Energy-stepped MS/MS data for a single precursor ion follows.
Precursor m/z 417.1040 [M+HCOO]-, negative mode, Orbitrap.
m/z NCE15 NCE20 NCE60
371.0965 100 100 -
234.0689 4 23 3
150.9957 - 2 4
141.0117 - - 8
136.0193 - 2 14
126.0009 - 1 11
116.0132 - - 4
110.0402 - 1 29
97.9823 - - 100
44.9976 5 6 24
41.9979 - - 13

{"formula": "C18H17FN4O2S", "smiles": "c1cc(NC(=O)N2CCC(c3nnc(-c4ccco4)s3)CC2)ccc1F"}
